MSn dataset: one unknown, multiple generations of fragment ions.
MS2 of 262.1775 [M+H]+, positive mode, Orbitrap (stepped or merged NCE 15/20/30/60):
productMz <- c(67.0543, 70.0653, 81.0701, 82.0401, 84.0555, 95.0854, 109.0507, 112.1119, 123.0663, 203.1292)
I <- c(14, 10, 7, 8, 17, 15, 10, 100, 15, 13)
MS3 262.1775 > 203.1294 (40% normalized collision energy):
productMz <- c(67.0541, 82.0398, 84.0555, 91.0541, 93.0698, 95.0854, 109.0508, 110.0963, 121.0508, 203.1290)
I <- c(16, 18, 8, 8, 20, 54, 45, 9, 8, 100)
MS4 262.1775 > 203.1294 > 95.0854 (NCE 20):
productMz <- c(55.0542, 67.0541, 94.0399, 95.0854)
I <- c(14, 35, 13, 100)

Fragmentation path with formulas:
C12H20N7+ -(CH5N3)-> C11H15N4+ -(C4H4N4)-> C7H11+
- From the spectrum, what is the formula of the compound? C12H19N7
- Deduced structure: CNC1(CNc2nccn3nnnc23)CCCCC1
- Name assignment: N-{[1-(methylamino)cyclohexyl]methyl}-[1,2,3,4]tetrazolo[1,5-a]pyrazin-8-amine
